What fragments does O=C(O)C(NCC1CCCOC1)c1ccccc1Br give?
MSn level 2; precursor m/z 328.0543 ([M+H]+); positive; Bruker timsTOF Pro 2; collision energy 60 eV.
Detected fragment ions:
77.039 3
78.047 24
89.039 3
90.047 4
106.042 13
134.037 100
168.965 51
183.976 4
